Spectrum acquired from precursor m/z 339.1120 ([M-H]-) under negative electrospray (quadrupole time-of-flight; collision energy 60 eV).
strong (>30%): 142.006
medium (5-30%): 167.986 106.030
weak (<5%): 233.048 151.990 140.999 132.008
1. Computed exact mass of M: 340.1190
2. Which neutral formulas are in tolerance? C16H21ClN2O4 (+0.9 ppm), C12H22FN2O6P (-2.0 ppm), C12H22F2N4OS2 (-3.0 ppm), C14H26ClO5P (-4.0 ppm), C17H22ClFN2S (+4.9 ppm); 69 CHNOPSFCl formulas within 10 ppm
3. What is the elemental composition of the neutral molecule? C16H21ClN2O4
4. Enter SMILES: COC(=O)C(C)N1CCC(C(=O)Nc2cc(Cl)ccc2O)CC1
